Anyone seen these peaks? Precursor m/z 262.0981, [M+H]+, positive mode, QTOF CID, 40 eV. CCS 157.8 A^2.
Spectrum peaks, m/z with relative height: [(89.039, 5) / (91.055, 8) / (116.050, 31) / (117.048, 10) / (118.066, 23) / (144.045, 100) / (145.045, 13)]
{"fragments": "144.045 C9H6NO+; 118.066 C8H8N+; 116.050 C8H6N+", "formula": "C16H11N3O", "groups": "amide, nitrile, benzene ring, indole", "smiles": "N#Cc1ccccc1NC(=O)c1c[nH]c2ccccc12", "name": "N-(2-cyanophenyl)-1H-indole-3-carboxamide"}
